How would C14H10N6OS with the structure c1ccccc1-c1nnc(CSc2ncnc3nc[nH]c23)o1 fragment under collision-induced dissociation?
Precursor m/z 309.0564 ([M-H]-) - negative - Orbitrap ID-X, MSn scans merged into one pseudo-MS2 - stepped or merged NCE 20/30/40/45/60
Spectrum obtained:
strong (>30%): 90.010 117.021 [C5HN4-] 150.001 [C5H2N4S-] 151.008 [C5H3N4S-] 162.001
medium (5-30%): 57.976 92.025 189.011
